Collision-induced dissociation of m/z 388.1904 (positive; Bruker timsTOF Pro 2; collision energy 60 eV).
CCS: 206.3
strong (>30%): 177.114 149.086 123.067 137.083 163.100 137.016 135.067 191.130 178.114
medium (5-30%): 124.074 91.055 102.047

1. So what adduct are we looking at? [M+H]+
2. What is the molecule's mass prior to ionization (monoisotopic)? 387.1826
3. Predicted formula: C20H26ClN5O
4. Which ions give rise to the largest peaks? 191.130 C10H15N4+; 177.114 C9H13N4+; 137.083 C6H9N4+; 137.016 C8H6Cl+; 135.067 C6H7N4+; 123.067 C5H7N4+; 102.047 C8H6+; 91.055 C7H7+
5. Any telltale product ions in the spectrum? 91.055 = benzyl/tropylium
6. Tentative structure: OCC(c1ccc(Cl)cc1)N1CCN(c2cc(NCC3CC3)ncn2)CC1
7. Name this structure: 2-(4-chlorophenyl)-2-(4-{6-[(cyclopropylmethyl)amino]pyrimidin-4-yl}piperazin-1-yl)ethan-1-ol
